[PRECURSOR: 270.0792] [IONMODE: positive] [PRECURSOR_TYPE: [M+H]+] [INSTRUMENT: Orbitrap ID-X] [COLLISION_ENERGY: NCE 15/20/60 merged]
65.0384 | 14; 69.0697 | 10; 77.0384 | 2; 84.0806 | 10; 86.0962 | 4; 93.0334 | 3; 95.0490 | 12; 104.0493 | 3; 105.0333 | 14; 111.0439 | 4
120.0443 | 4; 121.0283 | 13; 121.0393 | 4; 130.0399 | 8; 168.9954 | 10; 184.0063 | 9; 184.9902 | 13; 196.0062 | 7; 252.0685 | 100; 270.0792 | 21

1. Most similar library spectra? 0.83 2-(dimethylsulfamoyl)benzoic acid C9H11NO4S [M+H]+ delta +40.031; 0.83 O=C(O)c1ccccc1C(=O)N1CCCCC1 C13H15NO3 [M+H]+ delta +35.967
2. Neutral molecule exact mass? 269.0722
3. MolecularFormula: C12H15NO4S
4. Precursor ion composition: C12H16NO4S+
5. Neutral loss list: H2O (water) to 252.0685; C5H11N (piperidine) to 184.9902
6. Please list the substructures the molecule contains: carboxylic acid; sulfonamide; benzene ring; piperidine
7. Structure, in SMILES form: O=C(O)c1ccccc1S(=O)(=O)N1CCCCC1
